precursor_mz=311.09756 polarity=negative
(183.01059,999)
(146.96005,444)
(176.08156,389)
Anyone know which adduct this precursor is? [M-H]-. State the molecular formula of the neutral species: C16H16N4OS. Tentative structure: Cc1ccc(C)n1CC(=O)Nc1nc(-c2ccccn2)cs1. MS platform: Orbitrap ID-X. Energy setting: NCE 60.
